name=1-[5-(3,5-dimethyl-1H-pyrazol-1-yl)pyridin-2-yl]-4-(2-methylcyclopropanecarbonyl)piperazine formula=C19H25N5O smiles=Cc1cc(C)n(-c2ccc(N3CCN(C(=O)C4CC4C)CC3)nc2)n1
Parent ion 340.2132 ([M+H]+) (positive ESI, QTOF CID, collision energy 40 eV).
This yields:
+++, 30-100%: 215.130 [C12H15N4+] 258.172 [C14H20N5+]. ++, 5-30%: 83.049 [C5H7O+] 147.092 [C9H11N2+] 172.089 174.104 [C10H12N3+] 189.114 [C10H13N4+] 241.146 [C14H17N4+]. +, 0-5%: 126.092 [C7H12NO+] 175.102 201.114 [C11H13N4+] 213.114 [C12H13N4+] 256.157 [C14H18N5+].
